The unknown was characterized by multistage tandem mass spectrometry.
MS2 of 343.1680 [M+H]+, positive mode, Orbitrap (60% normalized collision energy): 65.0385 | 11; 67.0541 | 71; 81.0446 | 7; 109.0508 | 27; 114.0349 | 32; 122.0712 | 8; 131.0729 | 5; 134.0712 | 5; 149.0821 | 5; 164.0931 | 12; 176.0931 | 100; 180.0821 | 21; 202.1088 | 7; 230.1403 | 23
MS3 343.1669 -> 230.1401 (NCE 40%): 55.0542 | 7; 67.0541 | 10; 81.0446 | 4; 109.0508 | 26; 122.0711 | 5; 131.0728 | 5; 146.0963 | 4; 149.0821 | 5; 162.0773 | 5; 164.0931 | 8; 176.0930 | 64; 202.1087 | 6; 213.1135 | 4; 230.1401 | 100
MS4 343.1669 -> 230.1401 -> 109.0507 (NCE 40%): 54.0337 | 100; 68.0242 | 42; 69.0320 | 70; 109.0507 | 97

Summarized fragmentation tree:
C17H20FN6O+ -(C5H4FNO)-> C12H16N5+
FORMULA: C17H19FN6O
SMILES: C(Oc1ccc(F)cn1)C1CCN(c2c(C)c(C)nc3ncnn23)C1
